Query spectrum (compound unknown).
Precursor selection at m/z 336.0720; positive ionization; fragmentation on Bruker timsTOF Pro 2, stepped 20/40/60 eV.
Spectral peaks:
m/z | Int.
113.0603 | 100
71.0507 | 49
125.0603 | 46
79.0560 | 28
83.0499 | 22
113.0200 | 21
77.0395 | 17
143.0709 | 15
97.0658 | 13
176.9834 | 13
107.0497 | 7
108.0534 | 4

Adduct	[M+H]+
Neutral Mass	335.0639
Precursor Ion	C13H16F2NO5S+
Fragments	143.0709 C7H11O3+; 113.0603 C6H9O2+; 113.0200 C6H3F2+; 83.0499 C5H7O+; 71.0507 C4H7O+
Formula	C13H15F2NO5S
Rdbe	6
Groups	carboxylic acid; sulfonamide; benzene ring; aryl fluoride
Smiles	C1COCCC1(CC(=O)O)NS(=O)(=O)c1ccc(F)c(F)c1
Name	2-[4-(3,4-difluorobenzenesulfonamido)oxan-4-yl]acetic acid
